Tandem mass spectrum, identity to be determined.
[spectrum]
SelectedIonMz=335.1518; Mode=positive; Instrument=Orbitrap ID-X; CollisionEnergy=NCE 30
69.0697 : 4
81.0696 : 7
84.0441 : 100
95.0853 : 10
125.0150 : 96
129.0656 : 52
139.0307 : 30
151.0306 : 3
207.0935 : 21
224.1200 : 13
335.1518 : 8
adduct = [M+H]+
formula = C18H23ClN2O2
groups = amide, lactam, benzene ring, aryl chloride
smiles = O=C1CCC(C(=O)NCC2(c3ccc(Cl)cc3)CCCCC2)N1
name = N-{[1-(4-chlorophenyl)cyclohexyl]methyl}-5-oxopyrrolidine-2-carboxamide
